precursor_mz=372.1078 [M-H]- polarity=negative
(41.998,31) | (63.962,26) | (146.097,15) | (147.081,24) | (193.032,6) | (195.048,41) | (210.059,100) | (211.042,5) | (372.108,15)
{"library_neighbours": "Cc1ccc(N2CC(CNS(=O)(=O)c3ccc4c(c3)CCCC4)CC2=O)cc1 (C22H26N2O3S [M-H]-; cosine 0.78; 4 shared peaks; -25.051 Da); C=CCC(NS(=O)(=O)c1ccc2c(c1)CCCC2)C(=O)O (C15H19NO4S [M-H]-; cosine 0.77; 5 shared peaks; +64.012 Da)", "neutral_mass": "373.1159", "formula": "C17H21F2NO4S", "precursor_ion": "C17H20F2NO4S-", "smiles": "O=S(=O)(NC(=O)C(F)(F)C1CCOCC1)c1ccc2c(c1)CCCC2", "name": "2,2-difluoro-2-(oxan-4-yl)-N-(5,6,7,8-tetrahydronaphthalene-2-sulfonyl)acetamide", "instrument": "Orbitrap ID-X", "collision_energy": "NCE 60"}
